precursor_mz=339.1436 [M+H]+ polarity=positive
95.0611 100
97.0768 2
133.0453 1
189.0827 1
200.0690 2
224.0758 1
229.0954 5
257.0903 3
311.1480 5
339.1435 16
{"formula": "C16H17F3N4O", "fragments": "311.1480 C15H18F3N4+; 257.0903 C12H12F3N2O+; 229.0954 C11H12F3N2+", "neutral_losses": "CO (carbon monoxide) to 311.1480", "smiles": "c1cn(C)c(CN2CCNC(=O)C2c2ccccc2C(F)(F)F)n1", "name": "4-[(1-methyl-1H-imidazol-2-yl)methyl]-3-[2-(trifluoromethyl)phenyl]piperazin-2-one", "instrument": "Bruker timsTOF Pro 2", "collision_energy": "stepped 20/40/60 eV", "ccs": "167.6"}
